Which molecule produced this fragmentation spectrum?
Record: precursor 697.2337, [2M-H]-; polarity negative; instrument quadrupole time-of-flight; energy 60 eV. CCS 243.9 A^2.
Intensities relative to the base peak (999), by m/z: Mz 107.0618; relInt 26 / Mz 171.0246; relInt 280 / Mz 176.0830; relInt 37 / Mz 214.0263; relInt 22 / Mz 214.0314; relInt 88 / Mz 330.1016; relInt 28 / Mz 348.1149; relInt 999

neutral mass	349.1209
precursor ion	C30H37N10O6S2-
fragments	176.0830 C9H10N3O-
formula	C15H19N5O3S
rdbe	9
groups	amide; sulfonamide; pyridine; piperidine; imidazole
name	5-[2-(1H-imidazol-2-yl)piperidine-1-carbonyl]-6-methylpyridine-3-sulfonamide
smiles	c1(C(=O)N2CCCCC2c2ncc[nH]2)cc(S(N)(=O)=O)cnc1C
